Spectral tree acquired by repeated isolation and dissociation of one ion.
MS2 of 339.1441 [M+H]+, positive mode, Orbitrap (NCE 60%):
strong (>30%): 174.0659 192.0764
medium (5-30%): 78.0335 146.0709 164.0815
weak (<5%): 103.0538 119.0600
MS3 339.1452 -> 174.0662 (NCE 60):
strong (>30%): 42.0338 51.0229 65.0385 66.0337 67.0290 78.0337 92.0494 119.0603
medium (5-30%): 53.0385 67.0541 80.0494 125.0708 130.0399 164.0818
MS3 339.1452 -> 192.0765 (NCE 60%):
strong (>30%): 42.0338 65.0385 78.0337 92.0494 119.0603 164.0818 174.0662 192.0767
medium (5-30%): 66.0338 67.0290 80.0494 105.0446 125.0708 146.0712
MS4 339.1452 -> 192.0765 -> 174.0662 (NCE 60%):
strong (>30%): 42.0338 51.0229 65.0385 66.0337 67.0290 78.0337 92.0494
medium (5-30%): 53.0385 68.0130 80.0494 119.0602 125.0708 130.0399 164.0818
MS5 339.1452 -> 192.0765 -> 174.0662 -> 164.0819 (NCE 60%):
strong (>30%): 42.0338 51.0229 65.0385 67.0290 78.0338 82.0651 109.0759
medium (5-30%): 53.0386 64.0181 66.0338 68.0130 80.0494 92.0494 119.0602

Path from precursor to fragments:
C18H19N4O3+ -(C9H11NO2)-> C9H8N3O+
formula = C18H18N4O3
smiles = Cc1cc(C)n2ncc(C(=O)NCC(C(=O)O)c3ccccc3)c2n1
